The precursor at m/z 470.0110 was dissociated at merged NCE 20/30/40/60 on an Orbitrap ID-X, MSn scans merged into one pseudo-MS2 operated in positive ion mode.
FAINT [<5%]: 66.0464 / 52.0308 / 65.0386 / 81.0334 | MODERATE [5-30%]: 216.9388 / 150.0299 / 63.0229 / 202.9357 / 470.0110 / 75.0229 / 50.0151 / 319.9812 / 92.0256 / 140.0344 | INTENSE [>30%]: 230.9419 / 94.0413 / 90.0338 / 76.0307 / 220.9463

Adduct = [M]+
Formula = C19H13IN5O2+
Groups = nitro, benzene ring
Name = Iodonitrotetrazolium
Smiles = O=[N+]([O-])c1ccc(-[n+]2nc(-c3ccccc3)nn2-c2ccc(I)cc2)cc1
